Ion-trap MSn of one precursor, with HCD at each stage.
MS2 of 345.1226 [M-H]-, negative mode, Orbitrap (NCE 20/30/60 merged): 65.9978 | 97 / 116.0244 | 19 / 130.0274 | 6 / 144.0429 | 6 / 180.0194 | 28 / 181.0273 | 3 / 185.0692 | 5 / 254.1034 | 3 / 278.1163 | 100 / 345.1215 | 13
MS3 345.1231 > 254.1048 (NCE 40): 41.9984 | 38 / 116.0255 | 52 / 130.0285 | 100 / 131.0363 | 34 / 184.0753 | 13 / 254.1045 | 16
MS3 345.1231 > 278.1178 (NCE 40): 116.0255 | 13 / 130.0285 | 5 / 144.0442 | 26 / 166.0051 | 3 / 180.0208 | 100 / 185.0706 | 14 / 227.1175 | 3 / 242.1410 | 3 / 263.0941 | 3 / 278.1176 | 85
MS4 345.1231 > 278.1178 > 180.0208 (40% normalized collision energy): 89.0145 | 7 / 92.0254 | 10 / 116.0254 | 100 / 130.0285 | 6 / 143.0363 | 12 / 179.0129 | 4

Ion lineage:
C16H18ClN6O- -(C3H6ClN)-> C13H12N5O-
C16H18ClN6O- -(C3HNO)-> C13H17ClN5- -(C6H12N)-> C7H5ClN4-
Formula: C16H19ClN6O
Smiles: CC1CCN(C(=O)CC#N)CC1N(C)c1nc(Cl)nc2[nH]ccc12
